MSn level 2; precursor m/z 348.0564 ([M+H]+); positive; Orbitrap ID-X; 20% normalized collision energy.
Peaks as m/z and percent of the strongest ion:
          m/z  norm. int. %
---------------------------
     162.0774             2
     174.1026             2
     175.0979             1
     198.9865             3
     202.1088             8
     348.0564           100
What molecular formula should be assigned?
C13H14BrN7
2D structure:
Cc1cc(N2CC(Cn3cc(Br)cn3)C2)n2ncnc2n1
